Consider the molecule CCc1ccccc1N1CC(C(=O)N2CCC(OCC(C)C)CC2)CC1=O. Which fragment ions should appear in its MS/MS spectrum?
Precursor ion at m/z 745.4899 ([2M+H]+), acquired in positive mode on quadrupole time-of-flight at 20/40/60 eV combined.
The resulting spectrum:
mass	relative abundance	Ion
134.097	16	C9H12N+
240.160	23	C13H22NO3+
299.175	3	C18H23N2O2+
373.250	100	C22H33N2O3+
Ion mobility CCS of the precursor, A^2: 287.0
